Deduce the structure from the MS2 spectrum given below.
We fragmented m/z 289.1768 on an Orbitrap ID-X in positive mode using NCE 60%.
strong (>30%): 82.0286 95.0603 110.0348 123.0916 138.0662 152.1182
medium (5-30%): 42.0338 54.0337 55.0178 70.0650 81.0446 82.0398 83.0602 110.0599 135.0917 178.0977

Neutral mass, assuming [M+H]+: 289.1768 - 1.0073 = 288.1695 Da.
Against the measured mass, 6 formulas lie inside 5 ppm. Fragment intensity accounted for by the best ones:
C14H28N2S2 +0.5 ppm, 38%
C14H20N6O -1.2 ppm, 100%
C13H24N2O5 +3.5 ppm, 49%
C14H20N6O explains m/z 138.0662 as C6H8N3O+, a fragment for which C13H24N2O5 has no subformula.
Selected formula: C14H20N6O (error -1.2 ppm, RDBE 8).
So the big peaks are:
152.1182 C8H14N3+, loss of C6H7N3O
138.0662 C6H8N3O+, loss of C8H13N3
135.0917 C8H11N2+, loss of C6H10N4O
123.0916 C7H11N2+, loss of C7H10N4O
110.0348 C4H4N3O+, loss of C10H17N3
95.0603 C5H7N2+, loss of C9H14N4O
83.0602 C4H7N2+, loss of C10H14N4O
82.0286 C4H4NO+, loss of C10H17N5
54.0337 C3H4N+, loss of C11H17N5O
Q: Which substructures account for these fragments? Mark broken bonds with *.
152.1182 *N1CCCC(c2ncc[nH]2)C1
138.0662 *C(=O)Cc1cn(CC)nn1
135.0917 *CCCC(C*)c1ncc[nH]1
110.0348 *C(=O)Cc1cn(*)nn1
The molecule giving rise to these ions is C1CCC(c2ncc[nH]2)CN1C(=O)Cc1cn(CC)nn1 (C14H20N6O).
